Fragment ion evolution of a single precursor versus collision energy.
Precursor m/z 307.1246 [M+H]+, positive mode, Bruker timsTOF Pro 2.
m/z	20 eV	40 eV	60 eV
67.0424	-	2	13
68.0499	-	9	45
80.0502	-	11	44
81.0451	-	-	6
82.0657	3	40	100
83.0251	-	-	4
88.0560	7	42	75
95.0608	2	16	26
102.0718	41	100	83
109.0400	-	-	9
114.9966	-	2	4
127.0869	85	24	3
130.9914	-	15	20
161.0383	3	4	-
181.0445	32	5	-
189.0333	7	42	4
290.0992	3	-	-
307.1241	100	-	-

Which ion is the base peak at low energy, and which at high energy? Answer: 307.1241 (C11H20FN4O3S+) and 82.0657 (C5H8N+), respectively.
1. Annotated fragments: 189.0333 C6H9N2O3S+; 181.0445 C5H10FN2O2S+; 130.9914 C3H3N2O2S+; 127.0869 C6H11N2O+; 102.0718 C5H9FN+; 95.0608 C5H7N2+; 88.0560 C4H7FN+; 82.0657 C5H8N+
2. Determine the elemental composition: C11H19FN4O3S
3. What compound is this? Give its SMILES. COCCn1cc(S(=O)(=O)NCC2CC(F)CN2)cn1
4. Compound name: N-{[(2S,4S)-4-fluoropyrrolidin-2-yl]methyl}-1-(2-methoxyethyl)-1H-pyrazole-4-sulfonamide
